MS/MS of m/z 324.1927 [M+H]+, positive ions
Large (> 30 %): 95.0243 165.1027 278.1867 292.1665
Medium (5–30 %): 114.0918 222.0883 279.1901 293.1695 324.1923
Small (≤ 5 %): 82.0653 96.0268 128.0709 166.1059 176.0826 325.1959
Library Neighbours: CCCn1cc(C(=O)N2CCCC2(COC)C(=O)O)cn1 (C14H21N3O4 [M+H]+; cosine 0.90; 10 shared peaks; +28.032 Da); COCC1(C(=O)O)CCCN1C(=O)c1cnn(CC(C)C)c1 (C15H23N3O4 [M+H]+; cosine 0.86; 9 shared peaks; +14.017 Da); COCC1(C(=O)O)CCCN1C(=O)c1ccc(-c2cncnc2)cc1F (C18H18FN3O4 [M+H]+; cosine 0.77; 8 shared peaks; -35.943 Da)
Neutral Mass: 323.1845
Formula: C16H25N3O4
Precursor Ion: C16H26N3O4+
Fragments: 292.1665 C15H22N3O3+, 165.1027 C9H13N2O+, 95.0243 C4H3N2O+
Smiles: CCC(CC)n1ccc(C(=O)N2CCCC2(COC)C(=O)O)n1
Instrument: Bruker timsTOF Pro 2
Collision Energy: 20/40/60 eV combined
Ccs: 177.2
